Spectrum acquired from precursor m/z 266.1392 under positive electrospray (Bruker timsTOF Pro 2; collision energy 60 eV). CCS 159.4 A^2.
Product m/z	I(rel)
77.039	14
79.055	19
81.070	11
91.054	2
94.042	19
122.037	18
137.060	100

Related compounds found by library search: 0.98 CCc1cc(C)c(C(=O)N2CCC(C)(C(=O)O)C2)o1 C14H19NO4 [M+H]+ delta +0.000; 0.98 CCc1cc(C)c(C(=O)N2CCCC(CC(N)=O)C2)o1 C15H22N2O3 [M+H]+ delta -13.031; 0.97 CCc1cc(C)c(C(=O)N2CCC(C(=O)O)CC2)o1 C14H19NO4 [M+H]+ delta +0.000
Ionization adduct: [M+H]+
Assigned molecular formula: C14H19NO4
Fragment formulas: 137.060 C8H9O2+; 94.042 C6H6O+; 79.055 C6H7+
Structure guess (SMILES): c1c(CC)oc(C(=O)NC(C)(C(=O)O)C2CC2)c1C
